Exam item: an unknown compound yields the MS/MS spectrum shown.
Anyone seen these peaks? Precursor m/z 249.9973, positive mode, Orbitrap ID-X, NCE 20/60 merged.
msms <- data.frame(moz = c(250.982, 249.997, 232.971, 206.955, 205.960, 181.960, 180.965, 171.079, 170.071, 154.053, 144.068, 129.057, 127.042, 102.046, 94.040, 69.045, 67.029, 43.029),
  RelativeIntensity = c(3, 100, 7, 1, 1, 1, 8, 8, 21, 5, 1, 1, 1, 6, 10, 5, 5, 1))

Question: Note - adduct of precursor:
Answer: [M+H]+
Question: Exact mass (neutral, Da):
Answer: 248.9902
Question: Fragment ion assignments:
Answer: 232.971 C10H6BrN2+; 171.079 C10H9N3+; 170.071 C10H8N3+; 154.053 C10H6N2+; 94.040 C4H4N3+
Question: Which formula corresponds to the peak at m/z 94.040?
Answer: C4H4N3+
Question: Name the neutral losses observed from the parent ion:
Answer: H3N (ammonia) to 232.971, Br (a bromine radical) to 171.079, BrH (hydrogen bromide) to 170.071
Question: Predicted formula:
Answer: C10H8BrN3
Question: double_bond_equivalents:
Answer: 8
Question: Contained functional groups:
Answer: aniline nitrogen; benzene ring; pyrimidine; aryl bromide
Question: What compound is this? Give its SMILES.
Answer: Nc1nccc(-c2ccc(Br)cc2)n1
Question: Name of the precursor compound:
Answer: 4-(4-bromophenyl)pyrimidin-2-amine
